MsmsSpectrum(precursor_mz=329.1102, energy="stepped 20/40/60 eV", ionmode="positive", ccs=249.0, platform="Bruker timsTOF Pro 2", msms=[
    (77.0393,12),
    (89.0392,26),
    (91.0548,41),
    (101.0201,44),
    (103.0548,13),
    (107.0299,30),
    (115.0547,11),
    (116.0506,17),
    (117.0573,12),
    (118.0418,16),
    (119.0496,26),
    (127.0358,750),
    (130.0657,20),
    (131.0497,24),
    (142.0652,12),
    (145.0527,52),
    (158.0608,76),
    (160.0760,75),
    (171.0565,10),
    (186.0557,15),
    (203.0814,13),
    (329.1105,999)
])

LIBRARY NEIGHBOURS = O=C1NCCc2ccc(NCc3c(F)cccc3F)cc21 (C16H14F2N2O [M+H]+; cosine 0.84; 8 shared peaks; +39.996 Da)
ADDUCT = [M+H]+
CANDIDATE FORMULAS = C12H22ClFN2O3S (+1.7 ppm), C18H14F2N2O2 (+1.8 ppm), C13H23ClFO4P (+6.9 ppm), C16H13F5N2 (+9.2 ppm); 71 CHNOPSFCl formulas within 10 ppm
FORMULA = C18H14F2N2O2
DIAGNOSTIC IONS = 91.0548 = benzyl/tropylium
SMILES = Cn1c(C(=O)NCc2ccc(F)c(F)c2)cc2ccccc2c1=O
